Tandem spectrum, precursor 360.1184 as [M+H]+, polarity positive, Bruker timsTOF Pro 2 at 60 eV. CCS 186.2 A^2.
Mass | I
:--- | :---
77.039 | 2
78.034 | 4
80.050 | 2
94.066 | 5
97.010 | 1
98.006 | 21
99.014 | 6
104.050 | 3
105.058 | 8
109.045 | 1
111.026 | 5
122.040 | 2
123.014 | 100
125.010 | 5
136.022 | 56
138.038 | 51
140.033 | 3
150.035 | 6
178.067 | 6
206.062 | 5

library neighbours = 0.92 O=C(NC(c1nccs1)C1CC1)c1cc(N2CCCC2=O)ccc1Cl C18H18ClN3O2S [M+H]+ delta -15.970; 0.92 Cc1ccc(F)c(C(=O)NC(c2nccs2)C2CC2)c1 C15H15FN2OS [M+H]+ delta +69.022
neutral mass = 359.1104
candidate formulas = C14H21ClF3NO4 (0.0 ppm), C17H17N3O6 (-1.7 ppm), C18H18FN3O2S (+2.1 ppm); 93 CHNOPSFCl formulas within 10 ppm
formula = C18H18FN3O2S
precursor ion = C18H19FN3O2S+
groups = amide; lactam; benzene ring; thiazole; aryl fluoride
smiles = C(=O)(NC(c1nccs1)C1CC1)c1cc(N2CCCC2=O)ccc1F
